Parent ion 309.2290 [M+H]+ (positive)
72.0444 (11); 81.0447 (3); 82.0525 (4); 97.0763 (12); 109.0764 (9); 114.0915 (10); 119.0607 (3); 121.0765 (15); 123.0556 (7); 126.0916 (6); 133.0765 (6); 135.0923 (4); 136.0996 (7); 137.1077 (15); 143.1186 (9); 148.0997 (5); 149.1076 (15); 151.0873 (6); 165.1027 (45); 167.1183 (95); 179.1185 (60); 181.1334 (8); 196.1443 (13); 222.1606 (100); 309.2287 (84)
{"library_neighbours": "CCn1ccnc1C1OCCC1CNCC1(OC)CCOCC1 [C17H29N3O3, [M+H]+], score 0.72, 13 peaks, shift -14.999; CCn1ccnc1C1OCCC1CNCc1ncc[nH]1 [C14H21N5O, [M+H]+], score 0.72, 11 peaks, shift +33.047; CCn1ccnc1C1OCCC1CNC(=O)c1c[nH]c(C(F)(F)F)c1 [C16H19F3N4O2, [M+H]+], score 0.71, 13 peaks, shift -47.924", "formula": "C16H28N4O2", "smiles": "CCn1ccnc1C1OCCC1CNC(C)CC(=O)N(C)C", "instrument": "Bruker timsTOF Pro 2", "collision_energy": "stepped 20/40/60 eV", "ccs": "176.5"}
